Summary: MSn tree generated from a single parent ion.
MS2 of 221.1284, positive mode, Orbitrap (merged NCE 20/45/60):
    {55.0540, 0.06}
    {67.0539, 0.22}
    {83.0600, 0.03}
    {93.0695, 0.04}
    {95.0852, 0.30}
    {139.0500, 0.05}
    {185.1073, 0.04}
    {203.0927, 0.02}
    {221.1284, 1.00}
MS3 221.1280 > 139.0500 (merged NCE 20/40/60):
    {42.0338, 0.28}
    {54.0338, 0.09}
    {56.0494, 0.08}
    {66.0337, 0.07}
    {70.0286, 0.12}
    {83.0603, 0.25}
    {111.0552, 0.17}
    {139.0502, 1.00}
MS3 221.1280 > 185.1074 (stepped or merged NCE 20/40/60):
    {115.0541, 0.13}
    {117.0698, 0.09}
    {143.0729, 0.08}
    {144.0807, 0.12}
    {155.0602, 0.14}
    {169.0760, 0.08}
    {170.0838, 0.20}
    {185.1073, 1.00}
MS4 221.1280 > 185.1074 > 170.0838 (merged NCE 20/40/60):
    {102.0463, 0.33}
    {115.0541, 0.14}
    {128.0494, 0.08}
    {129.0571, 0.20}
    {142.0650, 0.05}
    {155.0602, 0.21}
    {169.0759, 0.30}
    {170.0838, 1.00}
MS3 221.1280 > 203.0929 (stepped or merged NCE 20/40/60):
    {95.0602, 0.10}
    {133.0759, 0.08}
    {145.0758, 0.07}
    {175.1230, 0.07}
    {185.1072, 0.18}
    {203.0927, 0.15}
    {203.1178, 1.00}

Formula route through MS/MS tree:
C12H17N2O2+ -(C6H10)-> C6H7N2O2+
C12H17N2O2+ -(H4O2)-> C12H13N2+ -(CH3)-> C11H10N2+
C12H17N2O2+ -(H4N)-> C12H13NO2+
adduct	[M+H]+
formula	C12H16N2O2
smiles	Cn1cc(C(=O)O)c(C2CC3CCC2C3)n1
